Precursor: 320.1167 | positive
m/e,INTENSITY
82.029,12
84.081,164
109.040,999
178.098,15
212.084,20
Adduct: [M+H]+
Candidate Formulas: C11H15F2N5O4 (+0.7 ppm), C16H18ClN3O2 (+2.1 ppm), C14H17N5O2S (-2.7 ppm), C9H20F3N5S2 (-5.6 ppm); 55 CHNOPSFCl formulas within 10 ppm
Formula: C16H18ClN3O2
Diagnostic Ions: 84.081 = tetrahydropyridinium (piperidine type)
Smiles: Cc1[nH]ncc1C(=O)N1CCC(Oc2ccccc2Cl)CC1
Instrument: Bruker timsTOF Pro 2
Collision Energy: 40 eV
Ccs: 175.7
